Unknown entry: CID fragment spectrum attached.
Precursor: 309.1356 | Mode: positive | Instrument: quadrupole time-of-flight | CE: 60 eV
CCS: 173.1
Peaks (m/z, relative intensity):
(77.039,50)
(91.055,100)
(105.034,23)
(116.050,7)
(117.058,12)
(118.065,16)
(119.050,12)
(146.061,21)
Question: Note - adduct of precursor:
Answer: [M+H]+
Question: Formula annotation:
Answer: C17H16N4O2
Question: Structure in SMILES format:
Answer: Cc1cccc(C(N)=O)c1NCc1noc(-c2ccccc2)n1
Question: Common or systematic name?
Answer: 3-methyl-2-{[(5-phenyl-1,2,4-oxadiazol-3-yl)methyl]amino}benzamide
